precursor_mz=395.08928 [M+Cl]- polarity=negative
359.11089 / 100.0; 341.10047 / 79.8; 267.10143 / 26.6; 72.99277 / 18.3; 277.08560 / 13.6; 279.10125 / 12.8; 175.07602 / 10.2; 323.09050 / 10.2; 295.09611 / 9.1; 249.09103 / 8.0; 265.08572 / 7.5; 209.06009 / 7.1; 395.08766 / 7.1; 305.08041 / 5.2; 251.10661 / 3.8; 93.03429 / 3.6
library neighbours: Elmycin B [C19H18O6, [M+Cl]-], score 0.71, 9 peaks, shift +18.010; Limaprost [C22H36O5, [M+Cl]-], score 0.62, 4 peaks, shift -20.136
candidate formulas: C13H27ClFN2O2PS (-1.3 ppm), C19H20O7 (-2.8 ppm), C15H25ClN4S2 (-2.9 ppm); 52 CHNOPSFCl formulas within 5 ppm
formula: C19H20O7
fragments: 175.07602 C11H11O2-; 93.03429 C6H5O-
smiles: CC1CC(=O)C2C(O)(C1)CC(O)C13OC21C(=O)c1cccc(O)c1C3O
instrument: Orbitrap ID-X
collision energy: stepped or merged NCE 15/20/60
